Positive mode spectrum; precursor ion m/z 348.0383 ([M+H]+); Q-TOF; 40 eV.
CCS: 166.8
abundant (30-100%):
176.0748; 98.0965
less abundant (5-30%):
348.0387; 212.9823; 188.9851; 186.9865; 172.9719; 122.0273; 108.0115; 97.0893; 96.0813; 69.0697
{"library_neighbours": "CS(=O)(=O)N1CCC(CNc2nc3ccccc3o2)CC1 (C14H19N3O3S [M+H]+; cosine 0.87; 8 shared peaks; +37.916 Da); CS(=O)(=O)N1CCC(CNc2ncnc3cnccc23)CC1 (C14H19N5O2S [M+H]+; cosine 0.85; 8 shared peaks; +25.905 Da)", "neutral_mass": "347.0303", "formula": "C12H18BrN3O2S", "fragments": "186.9865 C6H8BrN2+; 176.0748 C7H14NO2S+; 122.0273 C3H8NO2S+; 108.0115 C2H6NO2S+; 98.0965 C6H12N+; 97.0893 C6H11N+; 96.0813 C6H10N+; 69.0697 C5H9+", "groups": "sulfonamide, pyridine, piperidine, aryl bromide", "smiles": "CS(=O)(=O)N1CCC(CNc2cncc(Br)c2)CC1"}
